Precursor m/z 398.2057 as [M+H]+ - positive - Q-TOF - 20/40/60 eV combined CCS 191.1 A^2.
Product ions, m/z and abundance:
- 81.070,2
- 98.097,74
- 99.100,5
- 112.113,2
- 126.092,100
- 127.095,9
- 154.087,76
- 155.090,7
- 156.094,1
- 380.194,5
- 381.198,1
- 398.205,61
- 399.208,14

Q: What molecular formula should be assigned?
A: C20H26F3N3O2
Q: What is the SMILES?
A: O=C(CN1CCCCCC1=O)Nc1cc(C(F)(F)F)ccc1N1CCCCC1
